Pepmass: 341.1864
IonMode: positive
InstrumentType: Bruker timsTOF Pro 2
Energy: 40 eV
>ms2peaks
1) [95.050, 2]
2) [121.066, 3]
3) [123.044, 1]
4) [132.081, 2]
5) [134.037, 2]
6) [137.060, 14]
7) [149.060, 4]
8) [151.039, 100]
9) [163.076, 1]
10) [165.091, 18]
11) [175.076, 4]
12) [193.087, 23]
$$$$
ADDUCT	[M+H]+
FORMULA	C20H24N2O3
SMILES	N(CC1(c2ccccn2)CC1)C(=O)c1ccc(OC)cc1OCCC
